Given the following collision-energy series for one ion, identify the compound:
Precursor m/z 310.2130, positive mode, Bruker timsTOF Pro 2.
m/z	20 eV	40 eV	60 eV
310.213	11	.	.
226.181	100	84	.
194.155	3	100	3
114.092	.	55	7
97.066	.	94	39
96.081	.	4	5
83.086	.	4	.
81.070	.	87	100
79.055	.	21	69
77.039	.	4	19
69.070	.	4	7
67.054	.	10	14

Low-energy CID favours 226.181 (C13H24NO2+), whereas high-energy CID favours 81.070 (C6H9+).
- What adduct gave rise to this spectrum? [M+H]+
- Which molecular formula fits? C16H27N3O3
- Inferred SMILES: COC1CCC(NC(c2nc(C)no2)C2CCOCC2)CC1
